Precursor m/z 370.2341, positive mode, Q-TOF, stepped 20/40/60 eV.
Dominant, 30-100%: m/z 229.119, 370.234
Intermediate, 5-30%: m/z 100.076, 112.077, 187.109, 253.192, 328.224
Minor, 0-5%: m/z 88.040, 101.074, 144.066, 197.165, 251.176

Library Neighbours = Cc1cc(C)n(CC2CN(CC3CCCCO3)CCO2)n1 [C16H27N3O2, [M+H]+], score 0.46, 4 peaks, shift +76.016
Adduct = [M+H]+
Neutral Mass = 369.2264
Formula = C18H31N3O5
Smiles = CC(=O)N(CC(=O)O)CC1CN(CC(=O)NC2CCC(C)CC2)CCO1
Name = 2-{N-[(4-{[(4-methylcyclohexyl)carbamoyl]methyl}morpholin-2-yl)methyl]acetamido}acetic acid
